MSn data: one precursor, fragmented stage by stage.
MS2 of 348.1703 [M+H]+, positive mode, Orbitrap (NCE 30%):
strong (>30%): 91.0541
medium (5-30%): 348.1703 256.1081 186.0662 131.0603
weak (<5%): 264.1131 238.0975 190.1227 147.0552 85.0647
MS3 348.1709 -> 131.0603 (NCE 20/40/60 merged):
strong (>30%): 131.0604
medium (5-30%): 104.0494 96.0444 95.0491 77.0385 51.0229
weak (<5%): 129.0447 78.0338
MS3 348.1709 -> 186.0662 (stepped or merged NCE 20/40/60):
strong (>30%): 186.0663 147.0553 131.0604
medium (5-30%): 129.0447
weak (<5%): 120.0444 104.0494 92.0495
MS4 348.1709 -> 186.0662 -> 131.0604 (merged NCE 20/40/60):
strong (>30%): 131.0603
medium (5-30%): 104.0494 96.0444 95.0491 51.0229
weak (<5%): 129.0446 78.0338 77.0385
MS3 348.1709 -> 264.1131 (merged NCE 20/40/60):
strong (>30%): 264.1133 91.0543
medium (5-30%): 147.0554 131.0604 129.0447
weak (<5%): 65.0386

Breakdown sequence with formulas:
C21H22N3O2+ -(C13H15NO2)-> C8H7N2+
C21H22N3O2+ -(C11H14O)-> C10H8N3O+ -(C2HNO)-> C8H7N2+
C21H22N3O2+ -(C5H8O)-> C16H14N3O+
1. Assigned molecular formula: C21H21N3O2
2. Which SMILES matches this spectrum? O=C(c1nccc2cccnc12)N(Cc1ccccc1)CC1CCCO1
3. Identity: N-benzyl-N-[(oxolan-2-yl)methyl]-1,7-naphthyridine-8-carboxamide
